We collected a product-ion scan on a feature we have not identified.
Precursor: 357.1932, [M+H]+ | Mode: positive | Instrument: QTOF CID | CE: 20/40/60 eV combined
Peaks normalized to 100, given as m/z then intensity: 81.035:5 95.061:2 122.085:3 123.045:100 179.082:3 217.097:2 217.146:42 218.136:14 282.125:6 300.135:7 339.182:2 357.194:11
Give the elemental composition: C19H24N4O3. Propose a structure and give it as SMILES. Cc1cc(C(=O)NC2CCC(=O)N(C3CC3)C2c2ccnn2C)c(C)o1.
